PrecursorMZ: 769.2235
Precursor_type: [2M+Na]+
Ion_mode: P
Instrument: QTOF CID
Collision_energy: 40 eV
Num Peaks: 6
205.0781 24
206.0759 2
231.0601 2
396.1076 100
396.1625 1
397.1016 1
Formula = C15H18F3N5OS
Fragments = 396.1076 C15H18F3N5NaOS+
Smiles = C1Cc2sccc2CN1CCNC(=O)Nc1cnn(CC(F)(F)F)c1
